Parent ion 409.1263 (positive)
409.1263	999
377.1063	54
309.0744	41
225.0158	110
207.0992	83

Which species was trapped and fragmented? [M+Na]+. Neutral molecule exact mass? 386.1366. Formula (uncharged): C21H22O7. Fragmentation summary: 309.0744 C16H14NaO5+; 225.0158 C11H6NaO4+; 207.0992 C10H16NaO3+. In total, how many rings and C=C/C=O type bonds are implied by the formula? 11. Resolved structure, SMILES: CC=C(C)C(=O)OC(C)(C)C(O)COc1c2occc2cc2ccc(=O)oc12. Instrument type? Orbitrap ID-X. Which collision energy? NCE 20.
